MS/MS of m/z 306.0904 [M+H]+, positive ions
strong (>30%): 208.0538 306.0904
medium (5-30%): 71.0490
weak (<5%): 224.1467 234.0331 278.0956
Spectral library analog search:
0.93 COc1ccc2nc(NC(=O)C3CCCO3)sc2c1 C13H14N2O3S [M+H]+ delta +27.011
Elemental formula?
C14H15N3O3S
Top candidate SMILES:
COc1ccc(-c2nnc(NC(=O)C3CCCO3)s2)cc1
Instrument:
Orbitrap ID-X
Which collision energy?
NCE 20
